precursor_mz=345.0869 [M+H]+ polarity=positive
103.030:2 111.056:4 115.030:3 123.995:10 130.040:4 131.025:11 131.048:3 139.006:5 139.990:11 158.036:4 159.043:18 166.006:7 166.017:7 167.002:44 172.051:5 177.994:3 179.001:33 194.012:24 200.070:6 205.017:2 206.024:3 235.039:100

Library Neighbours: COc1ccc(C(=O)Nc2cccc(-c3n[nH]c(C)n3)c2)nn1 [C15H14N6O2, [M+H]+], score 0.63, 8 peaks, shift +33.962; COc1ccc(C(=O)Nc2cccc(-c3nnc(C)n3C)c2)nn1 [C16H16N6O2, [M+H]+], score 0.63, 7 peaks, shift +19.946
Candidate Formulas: C20H18ClFS (-1.6 ppm), C15H13ClN6O2 (+2.2 ppm), C11H18ClFN2O7 (+2.8 ppm), C14H20ClF3O2S (-8.3 ppm); 111 CHNOPSFCl formulas within 10 ppm
Formula: C15H13ClN6O2
Smiles: COc1ccc(C(=O)Nc2ccc(-c3n[nH]c(C)n3)c(Cl)c2)nn1
Instrument: Bruker timsTOF Pro 2
Collision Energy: 60 eV
Ccs: 184.9
